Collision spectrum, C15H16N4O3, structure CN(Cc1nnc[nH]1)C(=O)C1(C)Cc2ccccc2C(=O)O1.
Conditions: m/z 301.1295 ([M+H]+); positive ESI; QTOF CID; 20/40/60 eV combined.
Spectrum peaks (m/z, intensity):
<pre>
115.0547:100.0
143.0499:86.6
189.0553:70.8
113.0825:61.7
145.0653:53.0
283.1191:37.9
117.0701:33.8
161.0603:24.2
82.0401:23.8
139.0617:23.0
301.1296:17.4
70.0400:17.2
91.0546:15.6
133.0291:15.0
133.0653:7.7
171.0447:7.4
89.0386:6.4
105.0702:6.0
77.0388:3.2
79.0543:2.4
</pre>
CCS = 166.0
